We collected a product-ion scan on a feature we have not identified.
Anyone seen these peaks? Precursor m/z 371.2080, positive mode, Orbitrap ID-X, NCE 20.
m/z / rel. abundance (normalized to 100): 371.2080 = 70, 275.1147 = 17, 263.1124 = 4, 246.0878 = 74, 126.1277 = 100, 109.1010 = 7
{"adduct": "[M+H-H2O]+", "fragments": "275.1147 C13H15N4O3+, 246.0878 C12H12N3O3+, 126.1277 C8H16N+, 109.1010 C8H13+", "formula": "C20H28N4O4", "name": "1-[(1-hydroxycycloheptyl)methyl]-3-[2-(morpholin-4-yl)-1,3-benzoxazol-6-yl]urea", "smiles": "O=C(NCC1(O)CCCCCC1)Nc1ccc2nc(N3CCOCC3)oc2c1"}
